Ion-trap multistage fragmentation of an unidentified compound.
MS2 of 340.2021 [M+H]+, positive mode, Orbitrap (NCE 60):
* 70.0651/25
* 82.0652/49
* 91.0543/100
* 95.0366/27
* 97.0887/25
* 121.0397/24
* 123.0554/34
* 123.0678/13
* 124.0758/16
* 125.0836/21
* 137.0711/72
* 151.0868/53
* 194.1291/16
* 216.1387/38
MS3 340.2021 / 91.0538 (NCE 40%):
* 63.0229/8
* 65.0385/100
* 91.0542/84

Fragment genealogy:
C20H26N3O2+, minus C13H19N3O2 gives C7H7+
{"formula": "C20H25N3O2", "smiles": "COc1cnccc1N1CCN(C(=O)C(C)Cc2ccccc2)CC1"}
